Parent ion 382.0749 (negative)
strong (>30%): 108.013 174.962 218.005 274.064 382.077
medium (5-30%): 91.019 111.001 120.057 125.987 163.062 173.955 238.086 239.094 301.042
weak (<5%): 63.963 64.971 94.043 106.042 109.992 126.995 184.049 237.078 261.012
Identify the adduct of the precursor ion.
[M-H]-
Empirical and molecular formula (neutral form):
C15H18ClN5O3S
From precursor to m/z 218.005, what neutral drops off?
C7H8N4O
SMILES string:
CN(C)S(=O)(=O)c1cc(C(=O)NC2CCc3ncnn3C2)ccc1Cl
What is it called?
4-chloro-3-(dimethylsulfamoyl)-N-{5H,6H,7H,8H-[1,2,4]triazolo[1,5-a]pyridin-6-yl}benzamide
Instrument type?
Bruker timsTOF Pro 2
Energy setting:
40 eV
Collision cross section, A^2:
186.8
